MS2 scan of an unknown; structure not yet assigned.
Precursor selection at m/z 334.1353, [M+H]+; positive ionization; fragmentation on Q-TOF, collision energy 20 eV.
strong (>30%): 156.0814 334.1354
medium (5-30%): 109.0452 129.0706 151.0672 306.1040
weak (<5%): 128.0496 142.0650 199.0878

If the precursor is [M+H]+, then M = 334.1353 - 1.0073 = 333.1280 Da.
Within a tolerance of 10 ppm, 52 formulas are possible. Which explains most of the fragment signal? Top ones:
C20H16FN3O +0.9 ppm, 100%
C10H14F3N9O +2.0 ppm, 100%
C15H16F5N3 +4.8 ppm, 100%
C13H13F2N9 +5.5 ppm, 100%
Both C20H16FN3O and C15H16F5N3 account for the product ions equally. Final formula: C20H16FN3O (+0.9 ppm, RDBE 14).
Which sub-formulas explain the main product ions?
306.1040 C18H13FN3O+, loss of ethylene (C2H4)
151.0672 C8H8FN2+, loss of C12H9NO
128.0496 C9H6N+, loss of C11H11FN2O
109.0452 C7H6F+, loss of C13H11N3O; fluorobenzyl
Structural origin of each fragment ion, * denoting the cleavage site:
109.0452 *Cc1cccc(F)c1
The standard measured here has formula C20H16FN3O and structure N#Cc1cccc(C2(c3nc(Cc4cccc(F)c4)no3)CCC2)c1.
